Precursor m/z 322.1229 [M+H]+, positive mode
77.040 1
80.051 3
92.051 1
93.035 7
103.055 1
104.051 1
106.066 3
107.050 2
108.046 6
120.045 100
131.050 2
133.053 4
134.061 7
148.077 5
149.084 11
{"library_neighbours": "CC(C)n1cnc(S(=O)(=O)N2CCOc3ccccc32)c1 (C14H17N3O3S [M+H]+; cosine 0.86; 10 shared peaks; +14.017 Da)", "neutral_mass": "321.1147", "formula": "C15H19N3O3S", "fragments": "149.084 C9H11NO+, 134.061 C8H8NO+, 120.045 C7H6NO+, 108.046 C6H6NO+, 93.035 C6H5O+", "smiles": "CC1CN(S(=O)(=O)c2c[nH]c(C(C)C)n2)c2ccccc2O1", "name": "2-methyl-4-{[2-(propan-2-yl)-1H-imidazol-4-yl]sulfonyl}-3,4-dihydro-2H-1,4-benzoxazine", "instrument": "Bruker timsTOF Pro 2", "collision_energy": "60 eV", "ccs": "169.5"}
